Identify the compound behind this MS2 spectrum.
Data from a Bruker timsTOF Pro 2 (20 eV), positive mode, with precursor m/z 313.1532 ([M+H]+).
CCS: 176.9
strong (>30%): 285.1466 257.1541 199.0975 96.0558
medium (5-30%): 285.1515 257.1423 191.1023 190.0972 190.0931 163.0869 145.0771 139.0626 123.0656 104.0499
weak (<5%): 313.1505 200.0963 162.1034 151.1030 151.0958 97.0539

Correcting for [M+H]+, the parent compound comes out at 313.1532 - 1.0073 = 312.1459 Da.
Mass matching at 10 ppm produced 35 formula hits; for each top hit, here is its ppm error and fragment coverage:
C11H17FN8O2 +0.2 ppm, 87%
C12H21N6O2P -1.4 ppm, 88%
C8H18F2N8O3 -3.4 ppm, 90%
C14H16N8O +3.9 ppm, 92%
Since C14H16N8O explains more fragment intensity than any rival, it was chosen (+3.9 ppm, RDBE 11).
Peak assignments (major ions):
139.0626 C5H7N4O+, loss of C9H10N4
123.0656 C5H7N4+, loss of C9H10N4O
96.0558 C4H6N3+, loss of C10H11N5O
The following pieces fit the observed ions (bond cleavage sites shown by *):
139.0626 *C(=O)NCc1n[nH]c(C)n1
96.0558 *Cc1n[nH]c(C)n1
The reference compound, n1nn(C(C)C(=O)NCc2n[nH]c(C)n2)nc1-c1ccccc1, has the formula C14H16N8O.
